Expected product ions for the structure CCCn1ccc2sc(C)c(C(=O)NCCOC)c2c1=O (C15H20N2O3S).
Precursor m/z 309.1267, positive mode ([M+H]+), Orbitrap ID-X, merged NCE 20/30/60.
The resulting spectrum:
strong (>30%): 234.058 [C12H12NO2S+] 210.022 252.069 309.127 [C15H21N2O3S+]
medium (5-30%): 164.016 [C8H6NOS+] 192.011 [C9H6NO2S+] 233.074 [C12H13N2OS+] 291.117 [C15H19N2O2S+] 191.027 [C9H7N2OS+] 59.049 [C3H7O+] 277.101 [C14H17N2O2S+]
weak (<5%): 194.027 [C9H8NO2S+]
